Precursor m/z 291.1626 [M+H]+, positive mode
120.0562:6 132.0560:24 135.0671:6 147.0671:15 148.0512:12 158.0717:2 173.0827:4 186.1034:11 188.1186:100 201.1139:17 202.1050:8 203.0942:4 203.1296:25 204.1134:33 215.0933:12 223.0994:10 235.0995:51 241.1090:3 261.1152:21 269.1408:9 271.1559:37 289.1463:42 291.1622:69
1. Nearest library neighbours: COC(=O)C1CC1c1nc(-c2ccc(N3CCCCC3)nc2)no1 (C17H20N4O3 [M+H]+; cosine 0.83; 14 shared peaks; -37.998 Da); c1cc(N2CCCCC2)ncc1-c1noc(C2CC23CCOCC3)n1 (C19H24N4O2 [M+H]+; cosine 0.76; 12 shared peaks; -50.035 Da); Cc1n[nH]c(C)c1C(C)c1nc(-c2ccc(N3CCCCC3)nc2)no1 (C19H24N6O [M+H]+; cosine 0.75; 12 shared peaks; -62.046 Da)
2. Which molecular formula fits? C15H19FN4O
3. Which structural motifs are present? pyridine, piperidine
4. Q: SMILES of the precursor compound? CC(C)(F)c1nc(-c2ccc(N3CCCCC3)nc2)no1
5. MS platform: Bruker timsTOF Pro 2
6. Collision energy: 40 eV
